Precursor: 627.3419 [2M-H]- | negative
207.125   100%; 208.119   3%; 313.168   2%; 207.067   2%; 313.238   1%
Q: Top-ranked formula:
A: C17H22N4O2
Q: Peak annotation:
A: 207.125 C10H15N4O-
Q: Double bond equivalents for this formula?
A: 9
Q: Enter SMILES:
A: c1cc(O)ccc1CN(C(=O)Cn1ccnn1)C1CCCCC1
Q: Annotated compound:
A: N-cyclohexyl-N-[(4-hydroxyphenyl)methyl]-2-(1H-1,2,3-triazol-1-yl)acetamide
Q: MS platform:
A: Bruker timsTOF Pro 2
Q: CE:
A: 20 eV
Q: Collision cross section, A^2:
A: 260.9
